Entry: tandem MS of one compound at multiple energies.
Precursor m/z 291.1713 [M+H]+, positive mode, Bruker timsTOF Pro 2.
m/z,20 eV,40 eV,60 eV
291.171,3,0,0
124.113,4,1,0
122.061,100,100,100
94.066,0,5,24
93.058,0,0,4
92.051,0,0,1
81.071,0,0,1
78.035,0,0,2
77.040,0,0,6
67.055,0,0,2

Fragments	122.061 C7H8NO+; 94.066 C6H8N+
Formula	C16H22N2O3
Smiles	C12CCCCC1N(C(=O)c1ccc(C)n1C)C(C(=O)O)C2
